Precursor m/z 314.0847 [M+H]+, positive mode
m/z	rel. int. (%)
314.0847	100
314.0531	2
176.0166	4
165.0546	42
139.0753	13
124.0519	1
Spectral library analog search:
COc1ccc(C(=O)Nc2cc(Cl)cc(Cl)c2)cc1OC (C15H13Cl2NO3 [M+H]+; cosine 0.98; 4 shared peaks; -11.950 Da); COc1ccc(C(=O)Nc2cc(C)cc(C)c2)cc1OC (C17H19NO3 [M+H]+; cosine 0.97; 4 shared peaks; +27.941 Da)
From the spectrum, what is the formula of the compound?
C17H15NO3S
Elemental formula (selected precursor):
C17H16NO3S+
Assigned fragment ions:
176.0166 C9H6NOS+, 165.0546 C9H9O3+, 139.0753 C8H11O2+
Please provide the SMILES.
COc1cc(OC)cc(C(=O)Nc2ccc3sccc3c2)c1
Instrument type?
Orbitrap ID-X
Collision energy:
NCE 20%
